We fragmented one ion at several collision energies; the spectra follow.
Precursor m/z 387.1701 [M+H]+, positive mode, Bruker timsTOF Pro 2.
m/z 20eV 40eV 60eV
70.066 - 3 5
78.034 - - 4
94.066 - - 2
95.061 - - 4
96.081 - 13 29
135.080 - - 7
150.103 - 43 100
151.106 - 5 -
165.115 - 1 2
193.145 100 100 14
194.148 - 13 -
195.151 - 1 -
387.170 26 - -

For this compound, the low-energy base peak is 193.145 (C10H17N4+) and the high-energy base peak is 150.103 (C8H12N3+).
Q: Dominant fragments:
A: 193.145 C10H17N4+; 150.103 C8H12N3+; 96.081 C6H10N+
Q: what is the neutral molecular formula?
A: C19H23ClN6O
Q: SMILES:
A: CCc1nc(C2CCN(CCc3nc(-c4ccc(Cl)cc4)no3)CC2)n[nH]1
